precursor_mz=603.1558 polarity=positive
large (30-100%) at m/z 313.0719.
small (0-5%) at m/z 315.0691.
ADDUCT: [2M+Na]+
FORMULA: C15H15ClN2O2
INSTRUMENT: Bruker timsTOF Pro 2
COLLISION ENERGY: 20 eV
CCS: 236.5
